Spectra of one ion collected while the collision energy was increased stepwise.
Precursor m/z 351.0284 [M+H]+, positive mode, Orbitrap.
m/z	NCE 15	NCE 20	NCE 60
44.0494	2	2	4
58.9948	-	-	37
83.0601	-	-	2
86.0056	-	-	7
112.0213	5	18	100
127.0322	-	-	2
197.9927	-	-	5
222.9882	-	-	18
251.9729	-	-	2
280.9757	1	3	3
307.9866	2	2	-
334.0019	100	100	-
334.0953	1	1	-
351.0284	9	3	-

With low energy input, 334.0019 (C12H8ClF3N3OS+) is the prominent product ion; with high energy input, 112.0213 (C5H6NS+) is.
Fragments: 334.0019 C12H8ClF3N3OS+; 222.9882 C7H3ClF3N2O+; 112.0213 C5H6NS+
Formula: C12H10ClF3N4OS
Smiles: CC(N)c1ncc(C(=O)Nc2cc(C(F)(F)F)c(Cl)cn2)s1
